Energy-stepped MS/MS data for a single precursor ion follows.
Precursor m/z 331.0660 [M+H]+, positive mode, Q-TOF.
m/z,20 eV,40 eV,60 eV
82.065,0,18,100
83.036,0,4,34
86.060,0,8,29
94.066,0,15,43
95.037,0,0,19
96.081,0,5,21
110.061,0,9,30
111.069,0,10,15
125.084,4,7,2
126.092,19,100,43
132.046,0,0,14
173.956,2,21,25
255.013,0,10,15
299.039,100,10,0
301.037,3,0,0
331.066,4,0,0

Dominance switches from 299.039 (C12H16BrN2O2+) to 82.065 (C5H8N+) across the collision energy range.
Peak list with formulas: 299.039 C12H16BrN2O2+, 255.013 C10H12BrN2O+, 173.956 C5H5BrNO+, 132.046 C8H6NO+, 126.092 C7H12NO+, 111.069 C6H9NO+, 110.061 C6H8NO+, 96.081 C6H10N+. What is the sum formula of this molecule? C13H19BrN2O3. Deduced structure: c1(Br)cncc(OC2CCN(CC(OC)OC)C2)c1.
